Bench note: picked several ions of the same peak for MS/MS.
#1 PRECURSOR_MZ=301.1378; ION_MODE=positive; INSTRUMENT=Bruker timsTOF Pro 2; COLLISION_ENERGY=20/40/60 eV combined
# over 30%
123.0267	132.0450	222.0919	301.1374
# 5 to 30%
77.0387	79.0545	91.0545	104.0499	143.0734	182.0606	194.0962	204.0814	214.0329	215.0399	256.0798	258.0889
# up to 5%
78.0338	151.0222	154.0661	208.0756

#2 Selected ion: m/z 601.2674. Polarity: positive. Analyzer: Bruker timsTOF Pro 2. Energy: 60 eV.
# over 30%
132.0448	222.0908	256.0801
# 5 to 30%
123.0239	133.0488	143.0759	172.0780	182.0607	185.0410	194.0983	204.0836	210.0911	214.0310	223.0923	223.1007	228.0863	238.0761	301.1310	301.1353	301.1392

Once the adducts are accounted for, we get 300.1305 from 301.1378 as [M+H]+, 300.1301 from 601.2674 as [2M+H]+.
Formula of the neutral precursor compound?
C17H20N2OS
Product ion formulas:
from the [M+H]+ precursor, 256.0798 C15H14NOS+; 132.0450 C8H6NO+; 123.0267 C7H7S+; 104.0499 C7H6N+; 77.0387 C6H5+
Which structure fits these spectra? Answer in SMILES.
CN(C)Cc1cccc(NC(=O)c2sccc2C2CC2)c1
